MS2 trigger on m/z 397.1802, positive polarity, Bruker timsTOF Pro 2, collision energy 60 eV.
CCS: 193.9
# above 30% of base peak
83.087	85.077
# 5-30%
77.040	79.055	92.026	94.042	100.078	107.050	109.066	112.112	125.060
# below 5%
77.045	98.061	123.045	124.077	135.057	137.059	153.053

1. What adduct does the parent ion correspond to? [M+H]+
2. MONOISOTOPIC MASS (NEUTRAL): 396.1719
3. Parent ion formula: C19H29N2O5S+
4. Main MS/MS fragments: 109.066 C7H9O+, 107.050 C7H7O+, 94.042 C6H6O+, 92.026 C6H4O+, 85.077 C4H9N2+, 83.087 C6H11+, 79.055 C6H7+, 77.040 C6H5+
5. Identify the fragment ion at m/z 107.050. C7H7O+
6. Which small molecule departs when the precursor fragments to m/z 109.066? C12H20N2O4S
7. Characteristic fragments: 77.040 = phenyl
8. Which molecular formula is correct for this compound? C19H28N2O5S
9. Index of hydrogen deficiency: 7
10. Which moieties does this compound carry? amide, methoxy, sulfonamide, benzene ring, piperazine
11. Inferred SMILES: c1c(OC)ccc(OC)c1S(=O)(=O)N1CCN(C(=O)C2(CC)CCC2)CC1
